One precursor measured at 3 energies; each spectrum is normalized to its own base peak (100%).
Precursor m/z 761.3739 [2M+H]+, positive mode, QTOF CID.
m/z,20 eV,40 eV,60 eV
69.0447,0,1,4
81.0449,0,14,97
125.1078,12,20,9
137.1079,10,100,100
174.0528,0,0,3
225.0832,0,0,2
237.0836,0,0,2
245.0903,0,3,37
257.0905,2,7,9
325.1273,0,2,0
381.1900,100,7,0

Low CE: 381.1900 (C19H24F3N4O+) most intense. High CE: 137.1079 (C8H13N2+) most intense.
Assign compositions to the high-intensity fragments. 381.1900 C19H24F3N4O+; 137.1079 C8H13N2+; 125.1078 C7H13N2+; 81.0449 C4H5N2+. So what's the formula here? C19H23F3N4O. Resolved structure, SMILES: CC(C)(C)n1cc(CNC2CCN(c3ccccc3C(F)(F)F)C2=O)cn1.
